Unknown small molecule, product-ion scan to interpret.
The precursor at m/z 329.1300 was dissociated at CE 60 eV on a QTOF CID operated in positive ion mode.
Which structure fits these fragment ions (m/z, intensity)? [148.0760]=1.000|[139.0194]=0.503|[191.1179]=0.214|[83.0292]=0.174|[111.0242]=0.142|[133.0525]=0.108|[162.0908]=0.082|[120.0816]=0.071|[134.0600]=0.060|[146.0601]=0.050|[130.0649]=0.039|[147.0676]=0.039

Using [M+H]+, the arithmetic 329.1300 - 1.0073 gives 328.1227 Da for M.
A 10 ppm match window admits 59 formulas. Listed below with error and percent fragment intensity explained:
C11H17FN8OS -0.9 ppm, 100%
C18H17FN2O3 +1.2 ppm, 100%
C15H18F2N2O4 -2.3 ppm, 100%
C18H20N2O2S -5.6 ppm, 100%
C11H14F2N8O2 +5.9 ppm, 100%
Spectrum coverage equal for C18H17FN2O3 and C15H18F2N2O4. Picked C18H17FN2O3, +1.2 ppm, RDBE 11.
Peak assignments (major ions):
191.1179 C11H15N2O+, loss of C7H3FO2
162.0908 C10H12NO+, loss of C8H6FNO2
148.0760 C9H10NO+, loss of C9H8FNO2
139.0194 C7H4FO2+, loss of C11H14N2O
133.0525 C8H7NO+, loss of C10H11FNO2
111.0242 C6H4FO+, loss of C12H14N2O2
83.0292 C5H4F+, loss of C13H14N2O3
Which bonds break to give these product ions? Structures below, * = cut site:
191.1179 *N1CC2CC(C1)c1cccc(=O)n1C2
148.0760 *C1CC(*)c2cccc(=O)n2C1
139.0194 *C(=O)c1ccc(F)cc1O
111.0242 *c1ccc(F)cc1O
We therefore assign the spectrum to O=C(c1ccc(F)cc1O)N1CC2CC(C1)c1cccc(=O)n1C2, a compound of formula C18H17FN2O3.
